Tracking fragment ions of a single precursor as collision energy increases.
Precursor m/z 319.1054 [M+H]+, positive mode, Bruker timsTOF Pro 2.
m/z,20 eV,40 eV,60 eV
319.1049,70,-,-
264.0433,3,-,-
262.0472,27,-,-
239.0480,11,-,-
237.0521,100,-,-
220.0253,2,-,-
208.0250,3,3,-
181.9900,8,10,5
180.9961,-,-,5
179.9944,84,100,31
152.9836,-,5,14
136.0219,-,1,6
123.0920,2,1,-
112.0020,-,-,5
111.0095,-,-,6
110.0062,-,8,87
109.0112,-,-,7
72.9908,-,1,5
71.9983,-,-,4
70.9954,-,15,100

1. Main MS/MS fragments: 237.0521 C11H13N2S2+; 179.9944 C8H6NS2+
2. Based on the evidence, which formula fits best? C15H18N4S2
3. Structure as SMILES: Cc1cnn(CC(C)NCc2csc(-c3cccs3)n2)c1
